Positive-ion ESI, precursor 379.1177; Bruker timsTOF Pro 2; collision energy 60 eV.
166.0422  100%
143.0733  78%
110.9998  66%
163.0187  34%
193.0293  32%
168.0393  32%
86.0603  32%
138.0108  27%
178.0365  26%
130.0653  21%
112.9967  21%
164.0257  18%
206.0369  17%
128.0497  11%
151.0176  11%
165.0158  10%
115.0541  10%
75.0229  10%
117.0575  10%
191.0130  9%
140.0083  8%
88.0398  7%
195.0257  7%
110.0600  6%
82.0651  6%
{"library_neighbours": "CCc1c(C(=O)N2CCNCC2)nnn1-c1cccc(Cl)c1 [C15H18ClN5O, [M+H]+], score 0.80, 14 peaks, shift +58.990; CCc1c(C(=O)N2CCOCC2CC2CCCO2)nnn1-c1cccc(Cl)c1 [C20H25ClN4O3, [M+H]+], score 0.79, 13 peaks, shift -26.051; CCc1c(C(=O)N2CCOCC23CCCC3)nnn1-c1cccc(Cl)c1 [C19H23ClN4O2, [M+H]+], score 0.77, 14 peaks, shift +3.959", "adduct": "[M+H]+", "candidate_formulas": "C17H19ClN4O4 (+2.5 ppm), C19H23Cl2F3 (-6.5 ppm), C13H21F3O9 (-8.8 ppm); 144 CHNOPSFCl formulas within 10 ppm", "formula": "C17H19ClN4O4", "fragments": "110.9998 C6H4Cl+; 86.0603 C4H8NO+; 75.0229 C6H3+", "smiles": "CCc1c(C(=O)N2CCOC(CC(=O)O)C2)nnn1-c1cccc(Cl)c1"}
